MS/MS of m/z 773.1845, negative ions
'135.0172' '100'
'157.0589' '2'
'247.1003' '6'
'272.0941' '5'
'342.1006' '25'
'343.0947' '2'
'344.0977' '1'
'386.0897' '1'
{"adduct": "[2M-H]-", "formula": "C17H17ClF3N3O2", "rdbe": "9", "groups": "carboxylic acid, tertiary amine, benzene ring, piperidine, pyrazole, trifluoromethyl, aryl chloride", "smiles": "C(F)(F)(F)c1ccn(C2CCN(Cc3cccc(C(=O)O)c3Cl)CC2)n1", "instrument": "Bruker timsTOF Pro 2", "collision_energy": "60 eV", "ccs": "275.7"}
